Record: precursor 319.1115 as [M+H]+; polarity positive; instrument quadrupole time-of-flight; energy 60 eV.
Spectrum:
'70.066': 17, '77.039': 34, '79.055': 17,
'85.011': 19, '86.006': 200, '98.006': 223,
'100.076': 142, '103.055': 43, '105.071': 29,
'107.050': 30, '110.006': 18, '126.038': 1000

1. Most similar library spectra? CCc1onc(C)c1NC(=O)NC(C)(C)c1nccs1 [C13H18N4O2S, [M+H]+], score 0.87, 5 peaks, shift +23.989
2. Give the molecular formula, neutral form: C16H18N2O3S
3. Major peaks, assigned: 126.038 C6H8NS+; 107.050 C7H7O+; 103.055 C8H7+; 100.076 C5H10NO+; 86.006 C3H4NS+; 77.039 C6H5+
4. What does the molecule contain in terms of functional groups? carboxylic acid, amide, benzene ring, thiazole
5. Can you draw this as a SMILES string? CC(C)(NC(=O)CCc1ccc(C(=O)O)cc1)c1nccs1
